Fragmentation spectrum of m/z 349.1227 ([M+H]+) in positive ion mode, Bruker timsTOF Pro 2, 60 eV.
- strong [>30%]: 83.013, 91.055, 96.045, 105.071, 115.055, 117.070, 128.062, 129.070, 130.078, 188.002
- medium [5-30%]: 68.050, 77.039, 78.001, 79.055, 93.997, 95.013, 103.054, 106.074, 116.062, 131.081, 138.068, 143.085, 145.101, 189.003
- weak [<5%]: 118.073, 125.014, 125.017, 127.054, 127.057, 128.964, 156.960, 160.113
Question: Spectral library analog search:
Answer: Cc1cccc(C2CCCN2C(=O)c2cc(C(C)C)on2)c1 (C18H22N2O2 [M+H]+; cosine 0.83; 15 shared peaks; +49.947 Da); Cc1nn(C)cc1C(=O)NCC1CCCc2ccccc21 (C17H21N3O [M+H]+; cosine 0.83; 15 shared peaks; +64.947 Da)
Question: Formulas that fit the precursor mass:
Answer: C14H18F6O3 (-1.7 ppm), C17H20N2O4S (+3.0 ppm), C12H26FO6PS (-5.0 ppm), C11H25ClN2O6S (+9.3 ppm); 95 CHNOPSFCl formulas within 10 ppm
Question: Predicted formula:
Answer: C17H20N2O4S
Question: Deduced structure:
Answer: CNS(=O)(=O)c1cc(C(=O)N2CCC(c3ccccc3C)C2)co1
